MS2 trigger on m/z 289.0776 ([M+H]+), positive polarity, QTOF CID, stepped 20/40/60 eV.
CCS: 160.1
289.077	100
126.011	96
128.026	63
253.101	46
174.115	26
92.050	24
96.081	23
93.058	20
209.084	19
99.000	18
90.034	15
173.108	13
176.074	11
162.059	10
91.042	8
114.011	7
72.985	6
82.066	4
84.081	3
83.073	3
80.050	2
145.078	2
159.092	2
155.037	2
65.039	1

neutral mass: 288.0699
formula: C12H17ClN2O2S
groups: sulfone, tertiary amine, pyridine, piperidine, aryl chloride
smiles: CS(=O)(=O)C1CCCN(Cc2cnccc2Cl)C1
